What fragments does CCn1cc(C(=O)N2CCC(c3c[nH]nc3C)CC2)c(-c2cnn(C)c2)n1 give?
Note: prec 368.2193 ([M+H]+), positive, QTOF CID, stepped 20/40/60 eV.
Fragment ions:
203.093;100
175.062;35
368.220;31
148.051;10
120.056;4
176.069;4
134.035;4
95.061;2
